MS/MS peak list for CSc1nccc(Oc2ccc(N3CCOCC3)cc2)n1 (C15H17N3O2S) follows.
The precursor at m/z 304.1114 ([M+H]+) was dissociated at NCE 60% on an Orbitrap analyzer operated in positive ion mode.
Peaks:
DOMINANT, above 30% of base peak: 105.0567 118.0647 132.0802 160.0863 174.0241 212.0815
INTERMEDIATE, 5-30%: 91.0538 116.0487 117.0569 119.0723 125.0154 131.0724 134.0596 163.0987 176.0401 220.0660
